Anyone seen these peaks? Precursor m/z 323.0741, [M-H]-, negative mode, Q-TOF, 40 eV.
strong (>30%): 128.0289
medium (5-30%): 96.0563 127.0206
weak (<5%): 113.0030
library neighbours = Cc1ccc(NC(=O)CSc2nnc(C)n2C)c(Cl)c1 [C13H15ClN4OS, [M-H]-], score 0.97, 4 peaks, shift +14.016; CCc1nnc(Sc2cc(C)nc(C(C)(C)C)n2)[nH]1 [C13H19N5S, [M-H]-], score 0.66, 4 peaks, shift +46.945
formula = C14H17ClN4OS
precursor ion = C14H16ClN4OS-
fragments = 128.0289 C4H6N3S-; 127.0206 C9H3O-; 96.0563 C4H6N3-
smiles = Cc1cc(C)c(NC(=O)CSc2nnc(C)n2C)c(Cl)c1
